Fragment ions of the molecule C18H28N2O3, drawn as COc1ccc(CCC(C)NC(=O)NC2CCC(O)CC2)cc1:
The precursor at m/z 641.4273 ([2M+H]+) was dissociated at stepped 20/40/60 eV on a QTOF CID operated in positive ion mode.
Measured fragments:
81.070 : 3 C6H9+
116.107 : 6 C6H14NO+
121.065 : 36 C8H9O+
163.112 : 6 C11H15O+
180.139 : 39 C11H18NO+
321.217 : 100 C18H29N2O3+
Ion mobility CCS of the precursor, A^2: 260.9
